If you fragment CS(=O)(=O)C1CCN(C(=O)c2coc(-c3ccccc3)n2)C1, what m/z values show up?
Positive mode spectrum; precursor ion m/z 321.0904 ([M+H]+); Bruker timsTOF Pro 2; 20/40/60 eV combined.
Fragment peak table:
| mz | Relative intensity | annotation |
| ----- | ----- | ----- |
| 89.039 | 22 |  |
| 116.050 | 100 | C8H6N+ |
| 144.045 | 29 | C9H6NO+ |
| 172.040 | 80 | C10H6NO2+ |
| 190.051 | 5 |  |
| 241.097 | 2 | C14H13N2O2+ |
| 321.091 | 78 | C15H17N2O4S+ |
